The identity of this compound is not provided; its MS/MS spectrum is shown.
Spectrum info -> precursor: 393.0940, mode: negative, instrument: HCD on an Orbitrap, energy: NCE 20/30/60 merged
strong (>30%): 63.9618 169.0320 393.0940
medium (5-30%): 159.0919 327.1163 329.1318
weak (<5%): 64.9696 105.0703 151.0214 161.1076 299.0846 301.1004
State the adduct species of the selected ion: [M-H]-. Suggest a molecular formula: C18H22N2O4S2. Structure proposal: Cc1ccc(C)c(S(=O)(=O)Nc2ccc(N3CCCCS3(=O)=O)cc2)c1.
